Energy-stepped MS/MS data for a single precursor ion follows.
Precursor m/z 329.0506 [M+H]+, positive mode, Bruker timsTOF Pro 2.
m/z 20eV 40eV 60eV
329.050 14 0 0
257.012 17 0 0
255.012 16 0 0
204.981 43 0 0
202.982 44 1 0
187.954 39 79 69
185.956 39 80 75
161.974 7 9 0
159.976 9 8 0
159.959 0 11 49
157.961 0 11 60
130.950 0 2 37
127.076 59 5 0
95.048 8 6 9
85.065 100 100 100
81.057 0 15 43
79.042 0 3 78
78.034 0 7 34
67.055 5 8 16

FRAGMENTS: 255.012 C10H12BrN2O+; 202.982 C6H8BrN2O+; 185.956 C6H5BrNO+; 157.961 C5H5BrN+; 127.076 C7H11O2+; 85.065 C5H9O+; 81.057 C5H7N+; 79.042 C5H5N+
FORMULA: C13H17BrN2O3
SMILES: COC(=O)CC(NC(=O)c1cc(Br)cn1C)C1CC1
NAME: methyl 3-[(4-bromo-1-methyl-1H-pyrrol-2-yl)formamido]-3-cyclopropylpropanoate
